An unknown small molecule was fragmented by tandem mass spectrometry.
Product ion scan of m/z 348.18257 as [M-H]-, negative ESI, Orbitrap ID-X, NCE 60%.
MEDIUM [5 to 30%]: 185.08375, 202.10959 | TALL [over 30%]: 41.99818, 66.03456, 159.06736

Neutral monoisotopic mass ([M-H]-): 348.18257 + 1.0073 = 349.1898 Da
There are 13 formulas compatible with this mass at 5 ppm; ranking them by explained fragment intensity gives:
C20H23N5O -1.2 ppm, 100%
C17H24FN5O2 -4.5 ppm, 100%
C19H27NO5 +2.6 ppm, 68%
Result: C20H23N5O (-1.2 ppm, RDBE 12). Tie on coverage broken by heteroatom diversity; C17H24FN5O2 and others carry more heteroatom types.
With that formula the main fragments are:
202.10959 C10H12N5-, loss of C10H10O
185.08375 C10H9N4-, loss of C10H13NO
159.06736 C8H7N4-, loss of C12H15NO
66.03456 C4H4N-, loss of C16H18N4O
41.99818 CNO-, loss of C19H22N4; cyanate
Parts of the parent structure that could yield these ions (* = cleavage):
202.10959 *NCCNc1ccc(-n2cccc2)nn1
185.08375 *CCNc1ccc(-n2cccc2)nn1
159.06736 *Nc1ccc(-n2cccc2)nn1
66.03456 *n1cccc1
The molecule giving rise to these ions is CCC(C(=O)NCCNc1ccc(-n2cccc2)nn1)c1ccccc1 (C20H23N5O).
Heads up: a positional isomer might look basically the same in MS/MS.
